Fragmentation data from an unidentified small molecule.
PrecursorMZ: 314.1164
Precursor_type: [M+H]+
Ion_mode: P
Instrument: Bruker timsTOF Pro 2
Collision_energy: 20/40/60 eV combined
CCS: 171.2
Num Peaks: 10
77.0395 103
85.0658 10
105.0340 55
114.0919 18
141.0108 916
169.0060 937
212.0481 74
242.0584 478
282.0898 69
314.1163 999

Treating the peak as [M+H]+ leaves a neutral of 314.1164 - 1.0073 = 313.1091 Da.
47 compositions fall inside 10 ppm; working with C15H20ClNO4 (+3.3 ppm; RDBE 6).
Subformula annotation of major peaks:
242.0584 C11H13ClNO3+, loss of C4H8O
212.0481 C10H11ClNO2+, loss of C5H10O2
169.0060 C8H6ClO2+, loss of C7H15NO2
141.0108 C7H6ClO+, loss of C8H15NO3
77.0395 C6H5+, loss of C9H16ClNO4; phenyl
Substructure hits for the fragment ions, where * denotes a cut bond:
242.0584 *CN(CCO*)Cc1ccc(C(=O)O)c(Cl)c1
169.0060 *Cc1ccc(C(=O)O)c(Cl)c1
141.0108 *C(=O)c1ccc(*)cc1Cl
In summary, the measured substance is COCC1(C)CN(Cc2ccc(C(=O)O)c(Cl)c2)CCO1, of composition C15H20ClNO4.
Stereochemistry: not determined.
